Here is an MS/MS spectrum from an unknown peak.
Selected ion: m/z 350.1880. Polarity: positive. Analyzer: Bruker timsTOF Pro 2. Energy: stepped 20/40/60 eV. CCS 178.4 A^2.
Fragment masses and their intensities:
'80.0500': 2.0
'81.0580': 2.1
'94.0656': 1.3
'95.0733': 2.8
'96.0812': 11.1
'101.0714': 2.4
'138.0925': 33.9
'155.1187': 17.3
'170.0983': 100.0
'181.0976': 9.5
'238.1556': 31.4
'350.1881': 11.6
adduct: [M+H]+
fragments: 181.0976 C9H13N2O2+, 170.0983 C9H13FNO+, 155.1187 C8H15N2O+, 96.0812 C6H10N+
formula: C18H24FN3O3
rdbe: 8
smiles: C(C)(Cc1c(C)noc1C)NC(=O)NCC(C)Oc1ccccc1F
